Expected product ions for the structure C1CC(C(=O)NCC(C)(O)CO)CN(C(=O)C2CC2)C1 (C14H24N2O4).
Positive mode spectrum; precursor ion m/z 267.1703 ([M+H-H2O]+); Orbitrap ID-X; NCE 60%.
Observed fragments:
strong (>30%): 41.0385 [C3H5+] 69.0332 84.0804 112.0754 129.0220 147.0326 [C8H5NO2+]
medium (5-30%): 67.0540 69.0696 158.0486 165.0432 186.0802 [C11H10N2O+] 204.0904 [C11H12N2O2+]
